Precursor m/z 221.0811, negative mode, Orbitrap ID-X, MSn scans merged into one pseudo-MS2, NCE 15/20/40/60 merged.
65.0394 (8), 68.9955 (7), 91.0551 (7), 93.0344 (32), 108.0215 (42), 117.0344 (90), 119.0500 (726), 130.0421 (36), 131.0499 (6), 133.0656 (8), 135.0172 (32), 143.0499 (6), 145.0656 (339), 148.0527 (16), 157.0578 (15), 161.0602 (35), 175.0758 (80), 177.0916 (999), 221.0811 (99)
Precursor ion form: [M-H]-. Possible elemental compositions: C7H15ClN4O2 (+0.1 ppm), C6H15N4O3P (+0.9 ppm), C13H15FS (+2.4 ppm), C12H14O4 (-3.7 ppm); 5 CHNOPSFCl formulas within 5 ppm. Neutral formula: C12H14O4. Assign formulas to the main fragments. 177.0916 C11H13O2-; 175.0758 C11H11O2-; 145.0656 C10H9O-; 119.0500 C8H7O-; 117.0344 C8H5O-. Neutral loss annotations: CO2 (carbon dioxide) to 177.0916, CH2O2 (formic acid (or H2O + CO)) to 175.0758. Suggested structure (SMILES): O=C(O)C1(c2ccc(O)cc2)CCOCC1.
